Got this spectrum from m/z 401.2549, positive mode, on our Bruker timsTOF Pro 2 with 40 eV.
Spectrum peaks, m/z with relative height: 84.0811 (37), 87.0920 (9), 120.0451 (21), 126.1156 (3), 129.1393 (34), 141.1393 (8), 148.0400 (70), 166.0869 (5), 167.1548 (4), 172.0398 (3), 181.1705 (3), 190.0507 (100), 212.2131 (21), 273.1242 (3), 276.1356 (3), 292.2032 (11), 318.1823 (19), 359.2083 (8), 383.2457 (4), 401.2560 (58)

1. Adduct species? [M+H]+
2. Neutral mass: 400.2474
3. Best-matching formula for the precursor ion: C22H33N4O3+
4. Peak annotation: 190.0507 C10H8NO3+; 148.0400 C8H6NO2+; 129.1393 C7H17N2+; 120.0451 C7H6NO+; 84.0811 C5H10N+
5. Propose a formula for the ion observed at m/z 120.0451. C7H6NO+
6. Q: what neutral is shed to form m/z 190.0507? C12H25N3
7. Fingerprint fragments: 84.0811 = tetrahydropyridinium (piperidine type)
8. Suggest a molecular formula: C22H32N4O3
9. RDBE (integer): 9
10. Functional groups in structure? amide; lactam; tertiary amine; benzene ring; piperidine; piperazine
11. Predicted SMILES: CC(C)N1CCN(C2CCN(C(=O)CC3Oc4ccccc4NC3=O)CC2)CC1
